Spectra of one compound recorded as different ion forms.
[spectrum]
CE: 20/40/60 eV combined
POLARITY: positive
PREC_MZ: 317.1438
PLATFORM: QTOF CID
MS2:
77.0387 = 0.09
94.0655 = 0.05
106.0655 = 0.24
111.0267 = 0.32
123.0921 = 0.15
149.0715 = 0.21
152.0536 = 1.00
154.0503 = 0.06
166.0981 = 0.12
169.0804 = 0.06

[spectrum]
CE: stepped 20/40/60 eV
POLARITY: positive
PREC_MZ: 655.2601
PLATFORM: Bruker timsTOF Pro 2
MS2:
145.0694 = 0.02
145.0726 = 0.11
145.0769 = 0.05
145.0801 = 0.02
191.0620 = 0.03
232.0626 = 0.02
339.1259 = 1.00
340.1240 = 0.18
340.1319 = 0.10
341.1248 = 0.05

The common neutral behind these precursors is 316.1365 from 317.1438 as [M+H]+, 316.1354 from 655.2601 as [2M+Na]+.
Elemental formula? C16H20N4OS. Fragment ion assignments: from the [M+H]+ precursor, 152.0536 C8H10NS+, 149.0715 C8H9N2O+, 123.0921 C7H11N2+, 111.0267 C6H7S+, 106.0655 C7H8N+. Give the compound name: 3-(2-methyl-4,5,6,7-tetrahydro-1,3-benzothiazol-7-yl)-1-[2-(pyridin-2-yl)ethyl]urea. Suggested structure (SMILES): c1cccnc1CCNC(=O)NC1CCCc2nc(C)sc21.
